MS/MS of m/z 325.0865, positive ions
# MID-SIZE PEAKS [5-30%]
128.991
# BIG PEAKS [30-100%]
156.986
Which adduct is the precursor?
[M+H]+
Best-fit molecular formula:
C14H14ClFN4O2
Note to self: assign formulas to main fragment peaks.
156.986 C7H3ClFO+, 128.991 C6H3ClF+
functional_groups:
amide; benzene ring; piperidine; aryl fluoride; aryl chloride
Which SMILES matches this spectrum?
Clc1cc(F)ccc1C(=O)N1CCC(n2cn[nH]c2=O)CC1
Proper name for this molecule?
4-[1-(2-chloro-4-fluorobenzoyl)piperidin-4-yl]-4,5-dihydro-1H-1,2,4-triazol-5-one
Which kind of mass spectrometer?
Bruker timsTOF Pro 2
Which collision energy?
40 eV
Collision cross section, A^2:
167.4
